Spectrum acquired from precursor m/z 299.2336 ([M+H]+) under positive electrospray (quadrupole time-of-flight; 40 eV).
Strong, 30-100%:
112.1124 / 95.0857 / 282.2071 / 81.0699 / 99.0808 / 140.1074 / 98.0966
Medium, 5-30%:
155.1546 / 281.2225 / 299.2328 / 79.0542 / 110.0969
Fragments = 282.2071 C16H28NO3+, 155.1546 C9H19N2+, 140.1074 C8H14NO+, 112.1124 C7H14N+, 99.0808 C6H11O+, 98.0966 C6H12N+, 95.0857 C7H11+, 81.0699 C6H9+
Neutral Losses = H3N (ammonia) to 282.2071
Formula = C16H30N2O3
Groups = amide, primary amine, piperidine
Smiles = CC(OCC1CCCCO1)C(=O)N1CCCC(C)C1CN
